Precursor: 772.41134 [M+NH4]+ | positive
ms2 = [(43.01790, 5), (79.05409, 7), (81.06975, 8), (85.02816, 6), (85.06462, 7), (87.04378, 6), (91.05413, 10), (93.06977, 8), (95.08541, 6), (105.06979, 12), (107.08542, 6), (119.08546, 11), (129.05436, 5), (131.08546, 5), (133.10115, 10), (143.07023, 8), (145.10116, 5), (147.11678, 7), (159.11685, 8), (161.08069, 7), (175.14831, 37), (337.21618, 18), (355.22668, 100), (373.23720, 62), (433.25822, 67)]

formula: C38H58O15
smiles: COC1C(O)C(C)OC(OC2C(CO)OC(OC3CC4CCC5C(CCC6(C)C(C7=CC(=O)OC7)CCC56O)C4(C)C(OC(C)=O)C3)C(O)C2O)C1O
instrument: Orbitrap ID-X, MSn scans merged into one pseudo-MS2
collision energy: stepped or merged NCE 15/20/40/60
